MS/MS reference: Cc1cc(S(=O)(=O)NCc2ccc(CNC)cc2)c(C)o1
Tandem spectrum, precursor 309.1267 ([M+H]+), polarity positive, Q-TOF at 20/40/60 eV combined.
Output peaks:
65.0387	3
77.0387	3
79.0545	4
91.0543	100
103.0543	2
105.0702	37
111.0444	9
118.0656	35
120.0811	25
159.0117	55
161.0091	4
249.0584	3
278.0853	31
309.1266	2
CCS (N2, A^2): 182.8
